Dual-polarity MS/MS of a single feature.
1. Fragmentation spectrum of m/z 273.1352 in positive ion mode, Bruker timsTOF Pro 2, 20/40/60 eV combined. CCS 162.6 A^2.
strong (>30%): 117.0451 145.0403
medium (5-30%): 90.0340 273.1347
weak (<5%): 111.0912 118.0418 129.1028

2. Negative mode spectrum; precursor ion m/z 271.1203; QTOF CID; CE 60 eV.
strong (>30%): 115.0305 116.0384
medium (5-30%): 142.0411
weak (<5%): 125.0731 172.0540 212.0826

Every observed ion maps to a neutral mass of 272.1279 from 273.1352 as [M+H]+, 272.1276 from 271.1203 as [M-H]-.
1. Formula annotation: C14H16N4O2
2. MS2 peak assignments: from the [M-H]- precursor, 142.0411 C8H4N3-; 116.0384 C7H4N2-; 115.0305 C7H3N2-
3. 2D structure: O=C(c1ccc2nc[nH]c2c1)N1CCC(NC(C)=O)C1
